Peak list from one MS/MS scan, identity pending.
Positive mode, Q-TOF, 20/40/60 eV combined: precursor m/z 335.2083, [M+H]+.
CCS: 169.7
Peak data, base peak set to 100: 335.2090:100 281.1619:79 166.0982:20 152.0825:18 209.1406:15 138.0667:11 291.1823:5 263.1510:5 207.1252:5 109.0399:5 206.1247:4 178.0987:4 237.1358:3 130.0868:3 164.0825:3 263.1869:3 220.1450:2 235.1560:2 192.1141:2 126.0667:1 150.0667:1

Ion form [M+H]+; neutral M computed as 335.2083 - 1.0073 = 334.2010.
10 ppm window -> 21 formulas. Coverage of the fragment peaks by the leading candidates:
C10H26N10OS -0.5 ppm, 85%
C17H26N4O3 +1.6 ppm, 98%
C17H34O2S2 +3.0 ppm, 61%
C11H27N8O2P +4.7 ppm, 91%
C10H23FN10O2 +6.2 ppm, 92%
In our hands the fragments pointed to C17H26N4O3: +1.6 ppm, RDBE 7.
Fragment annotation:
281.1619 C13H21N4O3+, loss of C4H6
209.1406 C10H17N4O+, loss of C7H10O2
166.0982 C8H12N3O+, loss of C9H15NO2
152.0825 C7H10N3O+, loss of C10H17NO2
138.0667 C6H8N3O+, loss of C11H19NO2
Annotation: COc1ccnc(N2CCCN(C(=O)C(C)OCC3CC3)CC2)n1, C17H26N4O3
